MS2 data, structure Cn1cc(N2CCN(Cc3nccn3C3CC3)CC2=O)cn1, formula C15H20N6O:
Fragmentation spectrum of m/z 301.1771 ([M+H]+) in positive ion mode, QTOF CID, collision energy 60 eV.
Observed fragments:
106.0534 100
121.0768 79
119.0619 38
93.0455 34
165.1147 19
80.0502 19
81.0452 16
124.0879 12
95.0607 11
94.0660 10
122.0750 9
108.0563 9
CCS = 172.0
